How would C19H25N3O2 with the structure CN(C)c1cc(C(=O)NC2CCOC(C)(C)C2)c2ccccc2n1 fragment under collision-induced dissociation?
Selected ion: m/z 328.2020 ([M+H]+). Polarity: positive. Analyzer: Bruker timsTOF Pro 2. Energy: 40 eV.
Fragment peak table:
**above 30% of base peak** 216.114 328.202
**5-30%** 172.100 173.071 173.108 214.134 242.129 254.129 272.139
**below 5%** 171.092 172.063 187.124 199.087 214.097
